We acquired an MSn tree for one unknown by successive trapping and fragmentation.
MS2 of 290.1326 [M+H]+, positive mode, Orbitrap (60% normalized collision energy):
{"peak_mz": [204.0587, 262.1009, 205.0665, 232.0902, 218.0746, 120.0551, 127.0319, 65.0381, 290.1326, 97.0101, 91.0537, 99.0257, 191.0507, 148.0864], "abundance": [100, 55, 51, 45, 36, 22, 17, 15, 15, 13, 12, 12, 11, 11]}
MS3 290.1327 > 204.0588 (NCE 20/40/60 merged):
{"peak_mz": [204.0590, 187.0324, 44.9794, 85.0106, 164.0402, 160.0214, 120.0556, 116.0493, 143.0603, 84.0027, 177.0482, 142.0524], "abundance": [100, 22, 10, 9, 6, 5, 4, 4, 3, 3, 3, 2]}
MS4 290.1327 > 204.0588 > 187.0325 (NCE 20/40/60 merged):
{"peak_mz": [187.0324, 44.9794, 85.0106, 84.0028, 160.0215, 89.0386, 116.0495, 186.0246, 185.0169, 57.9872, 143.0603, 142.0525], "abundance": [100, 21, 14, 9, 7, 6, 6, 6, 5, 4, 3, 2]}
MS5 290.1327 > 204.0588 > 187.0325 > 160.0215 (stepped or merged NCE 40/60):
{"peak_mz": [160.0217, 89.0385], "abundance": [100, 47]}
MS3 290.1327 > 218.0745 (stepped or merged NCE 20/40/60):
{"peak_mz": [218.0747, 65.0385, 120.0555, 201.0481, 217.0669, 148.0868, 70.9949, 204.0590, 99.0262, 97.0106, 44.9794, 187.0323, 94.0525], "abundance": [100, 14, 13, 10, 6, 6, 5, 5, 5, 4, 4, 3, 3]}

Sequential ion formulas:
C15H20N3OS+ -(C5H10O)-> C10H10N3S+ -(H3N)-> C10H7N2S+ -(CHN)-> C9H6NS+
C15H20N3OS+ -(C4H8O)-> C11H12N3S+
1. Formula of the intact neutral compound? C15H19N3OS
2. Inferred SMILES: CCNc1cc(-c2nc(C3CCOCC3)cs2)ccn1
